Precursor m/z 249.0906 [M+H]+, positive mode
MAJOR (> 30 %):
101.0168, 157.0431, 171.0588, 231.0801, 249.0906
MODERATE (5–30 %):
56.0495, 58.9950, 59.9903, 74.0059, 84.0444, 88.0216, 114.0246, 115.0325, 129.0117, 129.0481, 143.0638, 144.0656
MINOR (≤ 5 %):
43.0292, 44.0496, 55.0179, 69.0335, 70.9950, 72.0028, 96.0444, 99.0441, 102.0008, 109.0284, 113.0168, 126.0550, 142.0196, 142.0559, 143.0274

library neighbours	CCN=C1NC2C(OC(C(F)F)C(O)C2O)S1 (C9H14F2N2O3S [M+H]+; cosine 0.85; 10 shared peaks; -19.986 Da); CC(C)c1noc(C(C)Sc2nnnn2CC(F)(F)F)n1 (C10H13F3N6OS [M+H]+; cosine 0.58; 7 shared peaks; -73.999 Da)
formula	C9H16N2O4S
rdbe	3
class	Organooxygen compounds / Carbohydrates and carbohydrate conjugates
smiles	CCNC1=NC2C(OC(CO)C(O)C2O)S1
name	2-(Ethylamino)-5-(hydroxymethyl)-5,6,7,7a-tetrahydro-3aH-pyrano[3,2-d][1,3]thiazole-6,7-diol
instrument	Orbitrap ID-X, MSn scans merged into one pseudo-MS2
collision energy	stepped or merged NCE 20/30/40/60
